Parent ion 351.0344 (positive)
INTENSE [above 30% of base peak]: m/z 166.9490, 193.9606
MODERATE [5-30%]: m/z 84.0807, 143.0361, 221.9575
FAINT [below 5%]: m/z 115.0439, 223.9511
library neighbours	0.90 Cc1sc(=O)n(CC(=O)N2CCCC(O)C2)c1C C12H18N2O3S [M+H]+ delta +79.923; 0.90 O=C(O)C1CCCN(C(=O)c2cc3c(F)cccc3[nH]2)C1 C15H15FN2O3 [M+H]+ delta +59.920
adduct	[M+H]+
neutral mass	350.0266
formula	C15H15BrN2O3
precursor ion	C15H16BrN2O3+
fragments	221.9575 C9H5BrNO+, 193.9606 C8H5BrN+, 115.0439 C8H5N+, 84.0807 C5H10N+
groups	carboxylic acid; amide; benzene ring; indole; pyrrolidine; aryl bromide
smiles	CC1(C(=O)O)CCN(C(=O)c2cc3ccc(Br)cc3[nH]2)C1
name	1-(6-bromo-1H-indole-2-carbonyl)-3-methylpyrrolidine-3-carboxylic acid
instrument	Bruker timsTOF Pro 2
collision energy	60 eV
ccs	173.8
